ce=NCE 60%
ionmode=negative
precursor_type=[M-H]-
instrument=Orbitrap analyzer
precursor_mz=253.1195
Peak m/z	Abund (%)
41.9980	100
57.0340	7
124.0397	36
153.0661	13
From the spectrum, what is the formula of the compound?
C12H18N2O4
Determine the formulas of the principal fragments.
57.0340 C3H5O-; 41.9980 CNO-
Any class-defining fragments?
41.9980 = cyanate
Predicted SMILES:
CC(C)(C)OC(=O)N1CC2(CC(=O)CC(=O)N2)C1
